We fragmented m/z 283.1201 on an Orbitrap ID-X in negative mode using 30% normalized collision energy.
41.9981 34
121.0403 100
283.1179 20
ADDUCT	[M-H]-
FORMULA	C15H16N4O2
PRECURSOR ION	C15H15N4O2-
NAME	Nicaraven
SMILES	n1cccc(C(=O)NC(C)CNC(=O)c2cccnc2)c1
